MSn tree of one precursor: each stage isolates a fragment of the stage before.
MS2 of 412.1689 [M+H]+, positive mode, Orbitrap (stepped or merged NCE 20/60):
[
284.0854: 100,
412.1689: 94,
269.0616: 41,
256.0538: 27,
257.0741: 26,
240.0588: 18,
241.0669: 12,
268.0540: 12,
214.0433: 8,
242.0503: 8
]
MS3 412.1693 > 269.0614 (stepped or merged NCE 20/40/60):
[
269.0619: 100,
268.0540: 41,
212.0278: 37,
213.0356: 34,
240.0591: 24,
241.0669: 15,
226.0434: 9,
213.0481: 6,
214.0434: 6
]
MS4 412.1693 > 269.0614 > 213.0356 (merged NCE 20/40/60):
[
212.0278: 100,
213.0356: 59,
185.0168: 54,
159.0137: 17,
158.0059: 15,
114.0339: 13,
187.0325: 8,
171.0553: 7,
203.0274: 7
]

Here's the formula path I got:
C22H26N3O3S+ -(C8H15O2)-> C14H11N3OS+ -(C3H4O)-> C11H7N3S+
Formula: C22H25N3O3S
Smiles: COc1ccc(-c2csc3ncnc(N4CCOCC5(CCOCC5)C4)c23)cc1
